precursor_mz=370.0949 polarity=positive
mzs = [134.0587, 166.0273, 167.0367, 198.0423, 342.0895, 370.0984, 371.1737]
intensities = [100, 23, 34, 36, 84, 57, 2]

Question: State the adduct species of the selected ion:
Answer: [M+Na]+
Question: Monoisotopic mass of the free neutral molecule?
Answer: 347.1052
Question: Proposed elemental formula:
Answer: C15H17N5O3S
Question: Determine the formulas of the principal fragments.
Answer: 167.0367 C4H8N4NaS+; 134.0587 C6H9NNaO+
Question: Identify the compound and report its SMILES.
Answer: O=C1NCCCCC1Sc1nnnn1-c1ccc2c(c1)OCCO2
Question: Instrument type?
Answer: Bruker timsTOF Pro 2
Question: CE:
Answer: 20 eV
Question: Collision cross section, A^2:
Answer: 261.5
